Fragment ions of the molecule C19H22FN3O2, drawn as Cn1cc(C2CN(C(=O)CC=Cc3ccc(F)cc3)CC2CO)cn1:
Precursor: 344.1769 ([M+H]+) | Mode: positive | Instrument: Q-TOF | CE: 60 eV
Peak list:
"77.0389","11"; "80.0496","14"; "83.0608","16"; "94.0654","20"; "95.0608","68"; "105.0446","10"
"106.0654","11"; "109.0451","71"; "115.0545","100"; "121.0764","15"; "132.0683","13"; "133.0450","52"
"133.0763","15"; "135.0607","78"; "135.0921","12"; "145.0452","30"
CCS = 192.3
